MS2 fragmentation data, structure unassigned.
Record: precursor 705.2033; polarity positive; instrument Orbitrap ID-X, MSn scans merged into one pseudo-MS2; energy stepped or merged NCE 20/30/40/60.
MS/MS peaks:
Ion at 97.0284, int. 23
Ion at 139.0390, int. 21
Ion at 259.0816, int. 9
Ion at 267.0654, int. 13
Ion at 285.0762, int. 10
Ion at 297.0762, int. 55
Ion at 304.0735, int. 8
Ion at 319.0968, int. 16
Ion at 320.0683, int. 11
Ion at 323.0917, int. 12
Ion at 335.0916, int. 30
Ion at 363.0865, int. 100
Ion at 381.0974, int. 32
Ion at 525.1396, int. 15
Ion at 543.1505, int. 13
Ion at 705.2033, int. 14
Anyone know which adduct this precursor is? [M+H]+. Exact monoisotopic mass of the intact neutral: 704.1952. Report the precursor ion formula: C33H37O17+. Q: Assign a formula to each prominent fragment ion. 381.0974 C21H17O7+; 363.0865 C21H15O6+; 335.0916 C20H15O5+; 297.0762 C17H13O5+; 97.0284 C5H5O2+. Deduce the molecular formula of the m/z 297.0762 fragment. C17H13O5+. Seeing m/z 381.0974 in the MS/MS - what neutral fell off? C12H20O10. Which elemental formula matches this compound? C33H36O17. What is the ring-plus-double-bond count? 16. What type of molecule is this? Flavonoids / Flavonoid glycosides. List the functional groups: ester, phenol, alcohol, methoxy, glycoside, benzene ring. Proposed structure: COc1c(C2OCC(OC(C)=O)C(OC(C)=O)C2OC(C)=O)c(O)cc2oc(-c3ccc(OC4OC(CO)C(O)C(O)C4O)cc3)cc(=O)c12.
